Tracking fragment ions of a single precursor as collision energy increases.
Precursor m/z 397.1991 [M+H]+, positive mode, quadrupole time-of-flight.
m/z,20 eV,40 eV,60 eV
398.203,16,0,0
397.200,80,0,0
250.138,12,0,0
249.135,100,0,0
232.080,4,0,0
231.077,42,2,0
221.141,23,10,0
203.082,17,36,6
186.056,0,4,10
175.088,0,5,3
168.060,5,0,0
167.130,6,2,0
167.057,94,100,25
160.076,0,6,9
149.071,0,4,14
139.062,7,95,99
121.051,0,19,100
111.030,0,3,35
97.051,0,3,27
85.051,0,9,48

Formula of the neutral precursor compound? C20H24N6O3
Propose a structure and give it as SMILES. COc1ccc(-c2noc(CCC(=O)Nc3ncn(C4CCCCC4)n3)n2)cc1
